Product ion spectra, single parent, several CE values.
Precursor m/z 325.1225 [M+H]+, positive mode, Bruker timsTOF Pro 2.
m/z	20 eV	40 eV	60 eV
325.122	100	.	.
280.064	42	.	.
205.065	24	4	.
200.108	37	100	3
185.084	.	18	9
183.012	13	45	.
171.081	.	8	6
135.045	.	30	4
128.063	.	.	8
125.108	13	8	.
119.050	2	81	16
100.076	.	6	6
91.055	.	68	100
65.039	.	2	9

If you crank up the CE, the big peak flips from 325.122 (C15H21N2O4S+) to 91.055 (C7H7+).
Based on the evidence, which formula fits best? C15H20N2O4S
Give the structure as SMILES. c1(S(=O)(=O)N2CCC(C(=O)N(C)C)C2)cccc2c1OCC2
Chemical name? 1-(2,3-dihydro-1-benzofuran-7-sulfonyl)-N,N-dimethylpyrrolidine-3-carboxamide
